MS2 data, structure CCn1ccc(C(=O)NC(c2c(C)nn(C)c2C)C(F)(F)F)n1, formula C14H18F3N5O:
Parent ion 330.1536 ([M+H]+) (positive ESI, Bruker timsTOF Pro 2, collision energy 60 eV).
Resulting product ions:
[89.0200,38], [95.0247,163] "C4H3N2O+", [109.0265,46], [111.0926,39] "C6H11N2+",
[123.0560,104] "C6H7N2O+", [141.0833,1000], [171.0738,63], [191.0802,656] "C8H10F3N2+"
